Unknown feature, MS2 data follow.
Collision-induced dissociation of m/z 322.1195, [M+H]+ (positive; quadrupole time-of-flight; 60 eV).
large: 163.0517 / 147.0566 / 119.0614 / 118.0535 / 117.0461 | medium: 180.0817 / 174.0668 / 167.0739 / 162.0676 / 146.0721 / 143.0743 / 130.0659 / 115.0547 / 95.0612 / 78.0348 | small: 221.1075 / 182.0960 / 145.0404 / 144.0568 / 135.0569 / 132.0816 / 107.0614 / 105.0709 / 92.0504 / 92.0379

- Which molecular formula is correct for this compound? C18H15N3O3
- What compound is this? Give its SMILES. O=C(O)C1Cc2ccccc2CN1C(=O)c1ccc2nccn2c1
- Putative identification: 2-{imidazo[1,2-a]pyridine-6-carbonyl}-1,2,3,4-tetrahydroisoquinoline-3-carboxylic acid
